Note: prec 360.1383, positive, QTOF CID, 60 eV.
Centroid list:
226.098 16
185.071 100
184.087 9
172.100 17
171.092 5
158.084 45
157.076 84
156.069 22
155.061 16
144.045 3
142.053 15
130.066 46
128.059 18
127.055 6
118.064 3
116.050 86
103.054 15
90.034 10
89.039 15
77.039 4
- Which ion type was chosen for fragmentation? [M+H]+
- Write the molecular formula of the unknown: C18H21N3O3S
- What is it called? N-(1,1-dioxo-1lambda6-thiolan-3-yl)-4-(5-methyl-1H-pyrazol-1-yl)-N-(prop-2-en-1-yl)benzamide
- Canonical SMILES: C=CCN(C(=O)c1ccc(-n2nccc2C)cc1)C1CCS(=O)(=O)C1
